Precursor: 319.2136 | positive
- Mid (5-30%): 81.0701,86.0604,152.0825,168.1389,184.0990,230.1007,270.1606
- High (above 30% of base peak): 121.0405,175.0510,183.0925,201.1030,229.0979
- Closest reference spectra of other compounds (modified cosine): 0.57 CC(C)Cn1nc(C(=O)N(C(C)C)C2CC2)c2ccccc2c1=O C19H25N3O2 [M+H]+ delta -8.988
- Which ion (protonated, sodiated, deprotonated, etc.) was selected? [M+H]+
- What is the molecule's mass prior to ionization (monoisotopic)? 318.2056
- Best-fit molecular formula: C17H26N4O2
- What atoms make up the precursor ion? C17H27N4O2+
- Name: N-methyl-2-({3-[(propan-2-yl)carbamoyl]cyclohexyl}amino)pyridine-3-carboxamide
- SMILES: CNC(=O)c1cccnc1NC1CCCC(C(=O)NC(C)C)C1
- Which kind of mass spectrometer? Bruker timsTOF Pro 2
- Energy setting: 40 eV
- CCS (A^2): 179.6
